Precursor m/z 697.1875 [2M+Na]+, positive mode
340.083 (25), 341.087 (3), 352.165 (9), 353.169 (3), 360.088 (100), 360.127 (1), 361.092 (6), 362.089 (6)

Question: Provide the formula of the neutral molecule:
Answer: C16H17ClFN3O2
Question: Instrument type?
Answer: Bruker timsTOF Pro 2
Question: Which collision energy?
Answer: 60 eV
Question: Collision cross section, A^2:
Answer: 254.8
